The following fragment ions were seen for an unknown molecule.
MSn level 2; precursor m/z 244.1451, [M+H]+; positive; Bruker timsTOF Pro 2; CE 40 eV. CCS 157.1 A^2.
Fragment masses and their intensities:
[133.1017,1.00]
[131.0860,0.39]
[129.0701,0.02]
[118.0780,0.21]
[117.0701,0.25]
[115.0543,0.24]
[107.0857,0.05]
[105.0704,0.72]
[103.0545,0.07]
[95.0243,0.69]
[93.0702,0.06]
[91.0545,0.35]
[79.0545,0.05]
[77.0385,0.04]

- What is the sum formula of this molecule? C14H17N3O
- Resolved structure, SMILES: Cc1cc(C)cc(CCNC(=O)c2cc[nH]n2)c1
